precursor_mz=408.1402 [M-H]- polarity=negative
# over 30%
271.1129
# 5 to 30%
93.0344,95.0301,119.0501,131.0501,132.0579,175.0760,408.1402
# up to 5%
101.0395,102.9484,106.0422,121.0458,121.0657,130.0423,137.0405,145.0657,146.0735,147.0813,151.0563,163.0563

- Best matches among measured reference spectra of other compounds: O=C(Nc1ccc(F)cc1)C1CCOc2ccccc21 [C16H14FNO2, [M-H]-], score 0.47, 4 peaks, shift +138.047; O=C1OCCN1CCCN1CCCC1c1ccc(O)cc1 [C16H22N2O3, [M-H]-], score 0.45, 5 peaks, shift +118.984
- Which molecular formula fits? C24H21F2NO3
- Can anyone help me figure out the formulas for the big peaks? 175.0760 C11H11O2-; 132.0579 C9H8O-; 131.0501 C9H7O-; 119.0501 C8H7O-; 95.0301 C6H4F-
- Assigned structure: O=C1C(CCC(O)c2ccc(F)cc2)C(c2ccc(O)cc2)N1c1ccc(F)cc1
- Proposed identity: Ezetimibe
- Which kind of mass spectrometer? Orbitrap ID-X, MSn scans merged into one pseudo-MS2
- Which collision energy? merged NCE 15/20/40/60
